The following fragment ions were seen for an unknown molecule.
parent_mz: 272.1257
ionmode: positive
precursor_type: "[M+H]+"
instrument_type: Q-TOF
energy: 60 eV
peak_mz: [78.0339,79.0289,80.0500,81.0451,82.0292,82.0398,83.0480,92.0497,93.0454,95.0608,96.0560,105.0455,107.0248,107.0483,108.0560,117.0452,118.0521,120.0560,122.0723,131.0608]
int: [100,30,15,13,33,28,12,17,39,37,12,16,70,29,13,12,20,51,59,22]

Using [M+H]+, the arithmetic 272.1257 - 1.0073 gives 271.1184 Da for M.
Got 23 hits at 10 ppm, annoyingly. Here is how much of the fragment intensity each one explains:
C12H13N7O +1.0 ppm, 100%
C9H14FN7O2 -3.2 ppm, 100%
C10H18N5O2P -5.1 ppm, 100%
Result: C12H13N7O (+1.0 ppm, RDBE 10). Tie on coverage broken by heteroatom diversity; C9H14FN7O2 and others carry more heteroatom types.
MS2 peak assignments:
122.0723 C6H8N3+, loss of C6H6N4O
120.0560 C6H6N3+, loss of C6H8N4O
95.0608 C5H7N2+, loss of C7H7N5O
93.0454 C5H5N2+, loss of C7H9N5O
79.0289 C4H3N2+, loss of C8H11N5O
Substructure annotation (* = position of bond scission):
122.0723 *CCCC(*)c1ncn[nH]1
120.0560 *CCCC(*)c1ncn[nH]1
Pretty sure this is Cc1noc2ncnc(N3CCCC3c3ncn[nH]3)c12 - formula checks out as C12H13N7O.
